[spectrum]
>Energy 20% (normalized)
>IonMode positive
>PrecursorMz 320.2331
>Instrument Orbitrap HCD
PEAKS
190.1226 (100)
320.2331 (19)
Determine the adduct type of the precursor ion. [M+H]+. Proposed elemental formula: C18H29N3O2. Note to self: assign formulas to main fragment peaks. 190.1226 C12H16NO+. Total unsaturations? 6. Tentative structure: OCCN1CCN(C2CCCc3c(ccc(N)c3OC)C2)CC1.
